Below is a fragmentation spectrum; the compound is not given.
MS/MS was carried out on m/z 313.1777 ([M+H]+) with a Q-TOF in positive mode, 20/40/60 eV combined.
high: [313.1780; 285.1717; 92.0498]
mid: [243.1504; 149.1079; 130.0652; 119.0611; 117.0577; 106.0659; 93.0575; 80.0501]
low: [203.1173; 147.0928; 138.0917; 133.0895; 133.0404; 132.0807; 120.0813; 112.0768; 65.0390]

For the [M+H]+ case the neutral comes to 313.1777 - 1.0073 = 312.1704 Da.
10 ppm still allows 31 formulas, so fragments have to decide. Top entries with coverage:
C16H20N6O +1.8 ppm, 100%
C13H21FN6O2 -1.9 ppm, 100%
C14H25N4O2P -3.5 ppm, 100%
Parsimony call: C16H20N6O (+1.8 ppm, RDBE 10) beats C13H21FN6O2, which covers the fragments equally but needs more heteroatom kinds.
Explained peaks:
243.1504 C15H19N2O+, loss of CH2N4
149.1079 C9H13N2+, loss of C7H8N4O
130.0652 C9H8N+, loss of C7H13N5O
119.0611 C7H7N2+, loss of C9H14N4O
117.0577 C8H7N+, loss of C8H14N5O
106.0659 C7H8N+, loss of C9H13N5O
93.0575 C6H7N+, loss of C10H14N5O
92.0498 C6H6N+, loss of C10H15N5O
80.0501 C5H6N+, loss of C11H15N5O
Solution: N-cyclopropyl-N-[(pyridin-4-yl)methyl]-5H,6H,7H,8H,9H-[1,2,3,4]tetrazolo[1,5-a]azepine-7-carboxamide (C16H20N6O), SMILES c1cnccc1CN(C(=O)C1CCc2nnnn2CC1)C1CC1.
